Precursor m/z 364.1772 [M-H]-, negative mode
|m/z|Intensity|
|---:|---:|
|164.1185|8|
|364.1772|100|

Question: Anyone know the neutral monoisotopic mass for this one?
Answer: 365.1852
Question: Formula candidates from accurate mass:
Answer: C15H23F4N5O (+1.7 ppm), C20H23N5O2 (-1.9 ppm), C17H29F2NO3S (+2.3 ppm), C13H28FN7S2 (+3.6 ppm), C17H32FNO2S2 (-3.8 ppm); 21 CHNOPSFCl formulas within 5 ppm
Question: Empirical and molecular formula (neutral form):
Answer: C20H23N5O2
Question: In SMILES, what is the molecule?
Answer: Cc1[nH]ncc1C1CCN(C(=O)Nc2ccc3ccc(=O)n(C)c3c2)CC1
Question: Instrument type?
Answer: Orbitrap ID-X
Question: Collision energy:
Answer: NCE 20
